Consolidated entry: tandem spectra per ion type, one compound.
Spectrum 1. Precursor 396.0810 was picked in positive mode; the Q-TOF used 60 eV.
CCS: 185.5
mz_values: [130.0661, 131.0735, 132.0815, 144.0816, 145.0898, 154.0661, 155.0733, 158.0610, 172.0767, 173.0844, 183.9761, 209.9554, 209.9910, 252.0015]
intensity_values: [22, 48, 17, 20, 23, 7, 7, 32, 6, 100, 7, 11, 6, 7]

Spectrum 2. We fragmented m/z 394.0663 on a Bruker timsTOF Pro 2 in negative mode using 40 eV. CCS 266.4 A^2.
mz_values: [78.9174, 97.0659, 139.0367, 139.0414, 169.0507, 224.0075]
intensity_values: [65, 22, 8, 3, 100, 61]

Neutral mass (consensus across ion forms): 395.0737 from 396.0810 as [M+H]+, 395.0736 from 394.0663 as [M-H]-
Assigned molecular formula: C18H22BrNO4. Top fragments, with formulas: from the [M+H]+ precursor, 209.9554 C8H5BrNO+, 173.0844 C11H11NO+, 158.0610 C10H8NO+, 145.0898 C10H11N+, 144.0816 C10H10N+. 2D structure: CC1(C)CN(C(=O)C2(CC(=O)O)CCOCC2)c2cc(Br)ccc21. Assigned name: 2-[4-(6-bromo-3,3-dimethyl-2,3-dihydro-1H-indole-1-carbonyl)oxan-4-yl]acetic acid.
